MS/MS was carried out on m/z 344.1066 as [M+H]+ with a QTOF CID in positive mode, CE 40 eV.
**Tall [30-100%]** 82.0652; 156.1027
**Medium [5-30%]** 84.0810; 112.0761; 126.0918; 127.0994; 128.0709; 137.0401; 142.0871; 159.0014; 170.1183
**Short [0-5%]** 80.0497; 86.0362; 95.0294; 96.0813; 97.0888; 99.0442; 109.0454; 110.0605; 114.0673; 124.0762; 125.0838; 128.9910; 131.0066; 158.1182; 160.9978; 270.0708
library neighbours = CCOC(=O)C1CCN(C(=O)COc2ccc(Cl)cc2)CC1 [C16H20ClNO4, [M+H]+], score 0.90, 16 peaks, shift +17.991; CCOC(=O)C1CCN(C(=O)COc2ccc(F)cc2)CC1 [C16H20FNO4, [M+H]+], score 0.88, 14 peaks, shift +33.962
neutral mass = 343.0987
formula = C16H19ClFNO4
precursor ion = C16H20ClFNO4+
fragments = 156.1027 C8H14NO2+; 126.0918 C7H12NO+; 82.0652 C5H8N+
smiles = CCOC(=O)C1CCN(C(=O)COc2ccc(F)cc2Cl)CC1
name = ethyl 1-[2-(2-chloro-4-fluorophenoxy)acetyl]piperidine-4-carboxylate
